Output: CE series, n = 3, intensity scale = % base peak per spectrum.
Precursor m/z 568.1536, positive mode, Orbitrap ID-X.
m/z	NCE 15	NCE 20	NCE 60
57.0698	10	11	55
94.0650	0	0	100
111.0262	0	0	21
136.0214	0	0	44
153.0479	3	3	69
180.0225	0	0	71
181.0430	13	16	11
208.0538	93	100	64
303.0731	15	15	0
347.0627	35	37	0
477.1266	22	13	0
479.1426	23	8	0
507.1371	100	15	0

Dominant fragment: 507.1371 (C22H27N4O6S2+) at low energy, 94.0650 (C6H8N+) at high energy.
ADDUCT: [M+H]+
FORMULA: C23H29N5O8S2
SMILES: CCC=C(C(=O)NC1C(=O)N2C(C(=O)OCOC(=O)C(C)(C)C)=C(COC(N)=O)CSC12)c1csc(N)n1
NAME: Cefcapene pivoxil
